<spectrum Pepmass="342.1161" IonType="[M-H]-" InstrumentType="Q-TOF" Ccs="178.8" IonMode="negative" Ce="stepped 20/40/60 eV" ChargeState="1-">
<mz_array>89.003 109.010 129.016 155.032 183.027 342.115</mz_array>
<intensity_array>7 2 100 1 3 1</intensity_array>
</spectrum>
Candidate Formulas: C16H19F2NO5 (+0.7 ppm), C11H17N7O6 (-1.9 ppm), C16H23Cl2N3O (+4.5 ppm), C9H16F3N7O4 (+5.2 ppm), C9H20Cl2FN9 (+9.0 ppm); 66 CHNOPSFCl formulas within 10 ppm
Formula: C16H19F2NO5
Fragments: 183.027 C9H5F2O2-; 129.016 C6H3F2O-; 89.003 C6HO-
Groups: carboxylic acid, amide, benzene ring, aryl fluoride
Smiles: CC(Oc1ccc(F)c(F)c1)C(=O)N(CC(=O)O)C1CCOCC1
Name: 2-[2-(3,4-difluorophenoxy)-N-(oxan-4-yl)propanamido]acetic acid
